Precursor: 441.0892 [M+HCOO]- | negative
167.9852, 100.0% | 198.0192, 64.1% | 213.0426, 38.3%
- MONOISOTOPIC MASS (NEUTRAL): 396.0911
- Suggest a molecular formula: C18H21ClN2O4S
- Give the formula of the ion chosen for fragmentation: C19H22ClN2O6S-
- Which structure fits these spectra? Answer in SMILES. COc1ccc(NC(=O)CN(CCc2ccccc2)S(C)(=O)=O)cc1Cl
- MS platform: Orbitrap ID-X
- Which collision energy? 60% (normalized)
